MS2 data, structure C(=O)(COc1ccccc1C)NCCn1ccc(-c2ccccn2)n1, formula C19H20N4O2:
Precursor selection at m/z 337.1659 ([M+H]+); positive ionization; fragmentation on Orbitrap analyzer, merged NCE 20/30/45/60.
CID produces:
44.0494/8.9|56.0493/2.6|85.0519/59.9|86.0597/3.8|91.0539/3.7|121.0645/41.3|145.0633/3.1|146.0711/30.6|147.0550/12.4|171.0790/3.0|173.0708/3.8|174.0914/2.3|189.1134/4.3|192.1018/78.7|201.1021/7.5|337.1654/100.0
